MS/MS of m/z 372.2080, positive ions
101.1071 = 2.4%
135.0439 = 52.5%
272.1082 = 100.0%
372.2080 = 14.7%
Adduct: [M+H]+
Neutral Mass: 371.2009
Formula: C21H26FN3O2
Smiles: COc1ccccc1C(=O)NCC(c1ccc(F)cc1)N1CCN(C)CC1
Instrument: Orbitrap ID-X
Collision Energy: 20% (normalized)
